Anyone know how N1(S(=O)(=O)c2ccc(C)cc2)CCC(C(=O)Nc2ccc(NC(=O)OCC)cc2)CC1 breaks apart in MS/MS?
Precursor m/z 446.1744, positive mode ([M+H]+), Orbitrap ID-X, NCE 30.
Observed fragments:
mass=82.065, height=8 (C5H8N+)
mass=98.060, height=5 (C5H8NO+)
mass=109.065, height=3
mass=126.055, height=7
mass=155.016, height=38 (C7H7O2S+)
mass=181.097, height=6 (C9H13N2O2+)
mass=184.043, height=100 (C8H10NO2S+)
mass=238.090, height=85 (C12H16NO2S+)
mass=266.085, height=31 (C13H16NO3S+)
